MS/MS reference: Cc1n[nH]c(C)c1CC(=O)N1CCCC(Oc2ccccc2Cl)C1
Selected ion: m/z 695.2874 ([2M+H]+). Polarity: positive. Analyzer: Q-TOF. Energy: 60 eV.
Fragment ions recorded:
84.082 / 0.57
109.076 / 0.30
110.085 / 0.04
137.071 / 0.08
212.083 / 0.38
220.144 / 0.13
348.147 / 1.00
